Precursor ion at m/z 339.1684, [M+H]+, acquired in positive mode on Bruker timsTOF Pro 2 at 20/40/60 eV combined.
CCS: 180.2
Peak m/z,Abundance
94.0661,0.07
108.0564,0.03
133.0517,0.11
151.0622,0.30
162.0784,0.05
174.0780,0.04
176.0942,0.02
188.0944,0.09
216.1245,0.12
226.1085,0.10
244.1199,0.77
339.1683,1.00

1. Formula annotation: C16H18N8O
2. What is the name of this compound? 1-{1-methyl-1H-pyrazolo[3,4-d]pyrimidin-4-yl}-N-(pyrazin-2-yl)piperidine-3-carboxamide
3. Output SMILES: Cn1ncc2c(N3CCCC(C(=O)Nc4cnccn4)C3)ncnc21
